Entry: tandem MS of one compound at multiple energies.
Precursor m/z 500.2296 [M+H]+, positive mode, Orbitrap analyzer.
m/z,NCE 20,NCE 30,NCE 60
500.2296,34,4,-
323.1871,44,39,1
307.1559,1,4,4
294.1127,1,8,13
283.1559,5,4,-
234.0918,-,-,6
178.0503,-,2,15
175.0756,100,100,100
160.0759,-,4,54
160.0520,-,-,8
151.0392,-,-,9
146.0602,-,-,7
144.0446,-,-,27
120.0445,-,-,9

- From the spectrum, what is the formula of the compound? C28H29N5O4
- Translate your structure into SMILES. COc1cccc2c1OC1(C)CC2NC(=O)N1c1cccc(C(=O)N2CCN(c3ccccn3)CC2)c1
